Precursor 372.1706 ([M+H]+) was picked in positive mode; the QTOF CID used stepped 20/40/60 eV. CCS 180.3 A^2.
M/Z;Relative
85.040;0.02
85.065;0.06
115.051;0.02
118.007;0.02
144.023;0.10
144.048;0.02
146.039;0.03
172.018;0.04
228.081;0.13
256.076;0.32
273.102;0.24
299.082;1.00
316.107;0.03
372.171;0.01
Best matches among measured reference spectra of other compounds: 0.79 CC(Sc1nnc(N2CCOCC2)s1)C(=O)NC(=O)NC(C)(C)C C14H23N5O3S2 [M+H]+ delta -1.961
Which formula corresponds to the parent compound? C15H25N5O4S
Canonical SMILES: CC(Sc1n[nH]c(=O)n1CC1CCCO1)C(=O)NC(=O)NC(C)(C)C
